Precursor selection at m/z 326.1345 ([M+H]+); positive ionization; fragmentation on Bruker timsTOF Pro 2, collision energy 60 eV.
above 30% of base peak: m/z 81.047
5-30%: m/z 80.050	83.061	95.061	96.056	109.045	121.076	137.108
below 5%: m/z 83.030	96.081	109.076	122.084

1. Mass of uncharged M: 325.1260
2. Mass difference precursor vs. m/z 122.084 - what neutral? C8H11FNO2S
3. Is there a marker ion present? 109.045 = fluorobenzyl
4. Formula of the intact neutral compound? C15H20FN3O2S
5. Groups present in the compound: sulfonamide, benzene ring, imidazole, aryl fluoride
6. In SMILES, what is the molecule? Cc1c(F)cccc1S(=O)(=O)NCc1nccn1CC(C)C
